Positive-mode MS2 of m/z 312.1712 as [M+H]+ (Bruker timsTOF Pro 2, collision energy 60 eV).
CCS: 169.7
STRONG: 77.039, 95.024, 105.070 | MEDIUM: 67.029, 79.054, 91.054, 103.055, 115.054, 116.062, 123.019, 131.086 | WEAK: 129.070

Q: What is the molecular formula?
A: C18H21N3O2
Q: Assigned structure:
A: Cc1ccc(CC2CCCN(C(=O)c3ccc(=O)[nH]n3)C2)cc1
